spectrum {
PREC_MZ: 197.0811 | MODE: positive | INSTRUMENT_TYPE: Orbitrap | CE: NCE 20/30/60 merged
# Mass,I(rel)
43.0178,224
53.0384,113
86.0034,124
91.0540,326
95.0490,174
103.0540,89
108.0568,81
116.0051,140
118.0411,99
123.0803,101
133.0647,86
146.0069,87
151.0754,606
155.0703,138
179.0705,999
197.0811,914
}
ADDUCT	[M+H]+
NEUTRAL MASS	196.0736
PRECURSOR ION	C10H13O4+
FORMULA	C10H12O4
RDBE	5
GROUPS	ketone, phenol, methoxy, benzene ring
NAME	Xanthoxylin
SMILES	COc1cc(O)c(C(C)=O)c(OC)c1
